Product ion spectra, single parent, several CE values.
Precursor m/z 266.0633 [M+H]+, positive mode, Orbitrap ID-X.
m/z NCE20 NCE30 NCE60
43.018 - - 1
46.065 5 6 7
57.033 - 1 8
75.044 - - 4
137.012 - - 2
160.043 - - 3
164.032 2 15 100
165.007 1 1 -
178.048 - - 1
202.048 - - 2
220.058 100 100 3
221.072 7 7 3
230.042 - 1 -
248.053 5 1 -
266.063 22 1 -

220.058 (C9H9F3NO2+) rules the low-energy spectrum, and 164.032 (C6H5F3NO+) rules the high-energy one.
1. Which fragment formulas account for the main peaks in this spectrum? 220.058 C9H9F3NO2+; 164.032 C6H5F3NO+
2. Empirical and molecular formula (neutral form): C10H10F3NO4
3. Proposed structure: CC(O)(Cn1cc(C(F)(F)F)ccc1=O)C(=O)O
